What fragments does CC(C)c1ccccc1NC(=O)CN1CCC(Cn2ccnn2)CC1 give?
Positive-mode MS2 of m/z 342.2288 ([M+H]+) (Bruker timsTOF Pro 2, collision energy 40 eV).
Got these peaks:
82.0656:11 96.0812:4 98.0968:7 106.0655:10 108.0814:4 110.0969:34 112.1126:5 133.0889:5 134.0604:5 138.0917:5 148.1126:27 151.1233:2 163.0868:2 179.1292:10 231.1494:10 273.1967:100
